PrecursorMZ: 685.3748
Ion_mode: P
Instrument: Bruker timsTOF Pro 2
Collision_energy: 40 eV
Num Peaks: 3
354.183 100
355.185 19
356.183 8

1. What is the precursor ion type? [2M+Na]+
2. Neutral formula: C15H29N3O3S
3. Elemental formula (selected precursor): C30H58N6NaO6S2+
